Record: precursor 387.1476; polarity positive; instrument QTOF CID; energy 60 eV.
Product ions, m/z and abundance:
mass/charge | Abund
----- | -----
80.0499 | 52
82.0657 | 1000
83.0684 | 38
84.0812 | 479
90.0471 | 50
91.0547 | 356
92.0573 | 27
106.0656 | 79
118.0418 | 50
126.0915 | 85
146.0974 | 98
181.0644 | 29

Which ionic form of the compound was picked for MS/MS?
[M+H]+
Neutral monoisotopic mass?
386.1397
Assigned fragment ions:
91.0547 C7H7+, 84.0812 C5H10N+, 82.0657 C5H8N+
Determine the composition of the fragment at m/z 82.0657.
C5H8N+
Identify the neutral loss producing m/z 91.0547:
C14H17ClN2O3
Identify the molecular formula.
C21H23ClN2O3
Functional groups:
amide; benzene ring; piperidine; aryl chloride
Enter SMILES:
CC(=O)N1CCC(NC(=O)C(Oc2ccc(Cl)cc2)c2ccccc2)CC1
